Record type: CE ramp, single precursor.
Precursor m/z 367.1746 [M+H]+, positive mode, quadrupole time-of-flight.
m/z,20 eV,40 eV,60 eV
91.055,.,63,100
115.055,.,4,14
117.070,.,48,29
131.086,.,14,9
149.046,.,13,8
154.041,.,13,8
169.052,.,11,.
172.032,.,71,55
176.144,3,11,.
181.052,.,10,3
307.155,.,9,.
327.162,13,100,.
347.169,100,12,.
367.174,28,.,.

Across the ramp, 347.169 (C18H21F2N4O+) is the base peak at the low end and 91.055 (C7H7+) at the high end.
Q: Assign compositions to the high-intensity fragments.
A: 347.169 C18H21F2N4O+; 327.162 C18H20FN4O+; 176.144 C12H18N+; 172.032 C6H4F2N3O+; 169.052 C6H6FN4O+; 154.041 C6H5FN3O+; 149.046 C6H5N4O+; 131.086 C10H11+
Q: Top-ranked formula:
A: C18H21F3N4O
Q: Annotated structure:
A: Cn1cc(NC(=O)N2CCC(Cc3ccccc3)CC2)c(C(F)(F)F)n1
